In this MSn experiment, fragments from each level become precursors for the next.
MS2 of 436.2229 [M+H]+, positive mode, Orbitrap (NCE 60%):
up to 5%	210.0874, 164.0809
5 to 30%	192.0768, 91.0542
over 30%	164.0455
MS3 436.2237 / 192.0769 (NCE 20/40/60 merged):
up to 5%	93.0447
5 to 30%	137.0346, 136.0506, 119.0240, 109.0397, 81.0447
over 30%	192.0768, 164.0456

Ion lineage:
C25H30N3O4+, minus C16H20O2 gives C9H10N3O2+
Formula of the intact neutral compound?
C25H29N3O4
Compound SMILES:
c1ccccc1COc1ccc(C2NC(=O)NC3=C2C(=O)N(CCCOC(C)C)C3)cc1
